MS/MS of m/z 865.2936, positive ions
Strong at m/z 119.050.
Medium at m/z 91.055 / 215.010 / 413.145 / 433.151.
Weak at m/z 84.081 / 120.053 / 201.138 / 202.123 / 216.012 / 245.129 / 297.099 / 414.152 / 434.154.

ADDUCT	[2M+H]+
FORMULA	C21H22F2N4O2S
FRAGMENTS	91.055 C7H7+
SMILES	c12sc(C(=O)NC3CCN(C(=O)c4ccc(C)cc4)CC3)cc1c(C(F)F)nn2C
INSTRUMENT	Bruker timsTOF Pro 2
COLLISION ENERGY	60 eV
CCS	283.1
